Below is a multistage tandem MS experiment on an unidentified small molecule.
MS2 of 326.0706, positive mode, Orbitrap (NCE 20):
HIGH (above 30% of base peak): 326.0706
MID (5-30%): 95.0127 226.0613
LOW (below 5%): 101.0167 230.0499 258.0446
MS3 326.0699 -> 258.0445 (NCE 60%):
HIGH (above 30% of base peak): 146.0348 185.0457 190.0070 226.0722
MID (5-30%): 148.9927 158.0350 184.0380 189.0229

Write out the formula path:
C15H12N5O2S+ -(C4H4O)-> C11H8N5OS+
{"adduct": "[M+H]+", "formula": "C15H11N5O2S", "smiles": "Cc1nnc2sc(-c3ccc(NC(=O)c4ccco4)cc3)nn12"}
